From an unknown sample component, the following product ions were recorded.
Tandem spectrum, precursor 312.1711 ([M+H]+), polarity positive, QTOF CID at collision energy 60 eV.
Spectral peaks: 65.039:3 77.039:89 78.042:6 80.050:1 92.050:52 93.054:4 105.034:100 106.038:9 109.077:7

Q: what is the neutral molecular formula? C18H21N3O2
Molecular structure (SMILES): CC(C)C(NC(=O)c1ccccc1)C(=O)NCc1ccccn1
